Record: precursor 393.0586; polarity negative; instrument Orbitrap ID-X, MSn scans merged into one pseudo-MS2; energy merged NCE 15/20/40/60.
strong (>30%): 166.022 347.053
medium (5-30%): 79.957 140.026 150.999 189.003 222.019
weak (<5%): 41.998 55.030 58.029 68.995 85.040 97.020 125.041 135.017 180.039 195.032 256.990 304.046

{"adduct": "[M+HCOO]-", "neutral_mass": "348.0601", "candidate_formulas": "C14H16ClF2N2O2P (-0.6 ppm), C13H12ClF3N4O2 (+0.9 ppm), C10H13ClF4N4O3 (-2.4 ppm), C12H20F3O2PS2 (+2.7 ppm); 66 CHNOPSFCl formulas within 5 ppm", "formula": "C13H12ClF3N4O2", "fragments": "347.053 C13H11ClF3N4O2-, 189.003 C5F3N4O-, 140.026 C5H3FN3O-", "diagnostic_ions": "41.998 = cyanate", "smiles": "Cc1ccc(NC(=O)Cn2nc(C(F)(F)F)n(C)c2=O)cc1Cl"}
